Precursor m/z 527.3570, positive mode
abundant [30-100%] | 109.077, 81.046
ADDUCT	[2M+H]+
FORMULA	C13H21N5O
FRAGMENTS	109.077 C6H9N2+; 81.046 C4H5N2+
SMILES	c1nn(CC)cc1CNc1nnc(CC(C)(C)C)o1
INSTRUMENT	Bruker timsTOF Pro 2
COLLISION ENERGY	60 eV
CCS	240.3
